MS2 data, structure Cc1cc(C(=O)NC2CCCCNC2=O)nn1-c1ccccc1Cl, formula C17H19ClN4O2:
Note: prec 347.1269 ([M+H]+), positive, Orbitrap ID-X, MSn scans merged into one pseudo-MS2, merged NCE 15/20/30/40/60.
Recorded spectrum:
strong (above 30% of base peak): 84.081 [C5H10N+]	218.048 [C11H9ClN3+]	237.043	329.116 [C17H18ClN4O+]	347.127 [C17H20ClN4O2+]. medium (5-30%): 56.049 [C3H6N+]	69.070 [C5H9+]	112.076 [C6H10NO+]	150.010	155.060 [C10H7N2+]	156.068 [C10H8N2+]	184.063	219.032 [C11H8ClN2O+]	236.059 [C11H11ClN3O+]	301.122 [C16H18ClN4+]. weak (below 5%): 67.054 [C5H7+]	70.065 [C4H8N+]	130.065	152.026	176.014.
